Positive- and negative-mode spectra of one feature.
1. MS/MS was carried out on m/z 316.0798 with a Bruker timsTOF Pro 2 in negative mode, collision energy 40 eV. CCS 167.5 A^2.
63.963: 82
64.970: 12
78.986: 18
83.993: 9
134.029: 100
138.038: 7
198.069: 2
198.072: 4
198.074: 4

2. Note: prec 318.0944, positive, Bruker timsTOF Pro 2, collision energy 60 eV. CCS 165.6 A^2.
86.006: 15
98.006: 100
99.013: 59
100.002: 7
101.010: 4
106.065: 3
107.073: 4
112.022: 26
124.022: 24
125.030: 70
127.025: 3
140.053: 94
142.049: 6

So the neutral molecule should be 317.0871 from 316.0798 as [M-H]-; 317.0871 from 318.0944 as [M+H]+.
FORMULA: C12H19N3O3S2
FRAGMENTS: from the [M-H]- precursor, 134.029 C4H8NO2S-, 83.993 C3H2NS-, 78.986 CH3O2S-, 64.970 HO2S-, 63.963 O2S-
SMILES: CCC(C)(NC(=O)N1CCS(=O)(=O)CC1)c1nccs1
